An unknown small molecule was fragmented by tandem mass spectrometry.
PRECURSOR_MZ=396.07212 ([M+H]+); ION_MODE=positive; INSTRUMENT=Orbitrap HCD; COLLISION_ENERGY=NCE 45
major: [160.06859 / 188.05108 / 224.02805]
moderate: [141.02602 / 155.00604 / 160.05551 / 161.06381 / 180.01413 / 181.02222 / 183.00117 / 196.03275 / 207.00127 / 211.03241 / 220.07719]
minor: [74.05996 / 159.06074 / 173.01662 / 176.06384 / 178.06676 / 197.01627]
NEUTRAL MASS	395.0648
PRECURSOR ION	C18H14ClF3N3O2+
FRAGMENTS	220.07719 C12H11FNO2+; 211.03241 C11H9ClFO+; 207.00127 C11H5ClFO+; 188.05108 C11H7FNO+; 161.06381 C10H8FN+; 160.05551 C10H7FN+; 159.06074 C11H8F+; 141.02602 C6H3F2N2+
FORMULA	C18H13ClF3N3O2
RDBE	12
CLASS	Pyrimidines and pyrimidine derivatives
GROUPS	ester, methoxy, benzene ring, pyridine, aryl fluoride, aryl chloride
SMILES	COC(=O)C1=C(C)NC(c2ncc(F)cc2F)=NC1c1ccc(F)cc1Cl
NAME	Bay 41-4109 racemate
